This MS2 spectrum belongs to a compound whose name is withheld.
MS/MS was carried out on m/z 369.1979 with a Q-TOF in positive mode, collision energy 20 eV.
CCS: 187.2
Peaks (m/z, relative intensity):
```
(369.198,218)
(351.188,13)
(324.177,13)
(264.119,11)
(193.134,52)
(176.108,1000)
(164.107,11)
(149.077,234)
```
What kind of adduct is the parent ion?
[M+H]+
Q: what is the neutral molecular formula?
C22H25FN2O2
Identify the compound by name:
1-(3-fluorophenyl)-N-{[3-(2-methylpropanamido)phenyl]methyl}cyclobutane-1-carboxamide
Compound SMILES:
CC(C)C(=O)Nc1cccc(CNC(=O)C2(c3cccc(F)c3)CCC2)c1
